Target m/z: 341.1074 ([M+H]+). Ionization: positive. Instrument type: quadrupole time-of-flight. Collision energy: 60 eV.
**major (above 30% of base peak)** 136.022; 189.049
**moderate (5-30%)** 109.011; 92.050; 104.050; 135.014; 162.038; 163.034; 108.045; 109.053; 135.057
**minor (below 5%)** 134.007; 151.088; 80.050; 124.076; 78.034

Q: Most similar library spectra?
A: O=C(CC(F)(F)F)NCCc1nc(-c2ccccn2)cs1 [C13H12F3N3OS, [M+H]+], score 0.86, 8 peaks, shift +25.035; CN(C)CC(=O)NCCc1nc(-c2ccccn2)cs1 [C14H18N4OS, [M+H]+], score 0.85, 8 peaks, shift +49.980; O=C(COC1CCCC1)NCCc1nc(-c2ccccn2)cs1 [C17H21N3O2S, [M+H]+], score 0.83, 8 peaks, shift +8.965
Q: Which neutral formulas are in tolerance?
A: C17H16N4O2S (+2.1 ppm), C15H21N2O3PS (-2.7 ppm), C11H16ClF3N6O (-7.3 ppm), C20H18FO2P (-8.0 ppm), C10H21N4O5PS (+9.1 ppm); 89 CHNOPSFCl formulas within 10 ppm
Q: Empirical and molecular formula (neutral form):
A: C17H16N4O2S
Q: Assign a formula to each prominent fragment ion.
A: 189.049 C10H9N2S+, 163.034 C8H7N2S+, 151.088 C8H11N2O+, 135.057 C7H7N2O+, 108.045 C6H6NO+, 104.050 C7H6N+, 92.050 C6H6N+, 80.050 C5H6N+
Q: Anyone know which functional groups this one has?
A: amide; pyridine; thiazole
Q: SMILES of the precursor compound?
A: Cc1cc(C(=O)NC(C)c2nc(-c3cccnc3)cs2)cc(O)n1
